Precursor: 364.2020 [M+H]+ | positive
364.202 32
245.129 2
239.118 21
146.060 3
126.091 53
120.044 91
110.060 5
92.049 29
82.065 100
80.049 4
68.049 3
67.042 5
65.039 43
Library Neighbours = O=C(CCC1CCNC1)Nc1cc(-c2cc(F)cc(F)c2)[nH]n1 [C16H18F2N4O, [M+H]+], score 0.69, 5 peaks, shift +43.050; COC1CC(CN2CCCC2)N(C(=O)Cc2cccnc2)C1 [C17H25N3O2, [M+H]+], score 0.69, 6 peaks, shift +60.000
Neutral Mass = 363.1947
Formula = C22H25N3O2
Smiles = O=C(CCC1CCNC1)Nc1ccc(C(=O)N2CCc3ccccc32)cc1
Instrument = Orbitrap ID-X, MSn scans merged into one pseudo-MS2
Collision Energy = merged NCE 20/30/40/60
